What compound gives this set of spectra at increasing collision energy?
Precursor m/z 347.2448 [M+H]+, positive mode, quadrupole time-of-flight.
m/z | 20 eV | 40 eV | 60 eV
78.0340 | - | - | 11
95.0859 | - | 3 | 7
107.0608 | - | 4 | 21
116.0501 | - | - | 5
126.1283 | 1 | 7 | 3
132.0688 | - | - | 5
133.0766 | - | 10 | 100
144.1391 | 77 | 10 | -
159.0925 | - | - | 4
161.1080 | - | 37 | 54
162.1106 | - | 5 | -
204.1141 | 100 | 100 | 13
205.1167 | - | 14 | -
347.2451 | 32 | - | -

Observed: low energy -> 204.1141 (C11H14N3O+) base peak; high energy -> 133.0766 (C8H9N2+) base peak.
Elemental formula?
C19H30N4O2
SMILES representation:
CN(CC1CCCCC1O)C(=O)NC1CCCN(c2ccccn2)C1
